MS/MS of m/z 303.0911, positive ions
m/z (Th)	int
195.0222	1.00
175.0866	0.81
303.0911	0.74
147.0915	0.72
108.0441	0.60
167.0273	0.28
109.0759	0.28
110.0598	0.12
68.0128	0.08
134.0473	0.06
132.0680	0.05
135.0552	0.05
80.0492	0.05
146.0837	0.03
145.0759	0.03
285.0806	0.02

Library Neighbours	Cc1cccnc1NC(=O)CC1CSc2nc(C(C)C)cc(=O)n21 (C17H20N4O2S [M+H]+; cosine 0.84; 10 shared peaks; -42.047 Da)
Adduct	[M+H]+
Formula	C14H14N4O2S
Smiles	Cc1ccnc(NC(=O)CC2CSc3nccc(=O)n32)c1
Instrument	Orbitrap ID-X
Collision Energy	NCE 20/30/60 merged
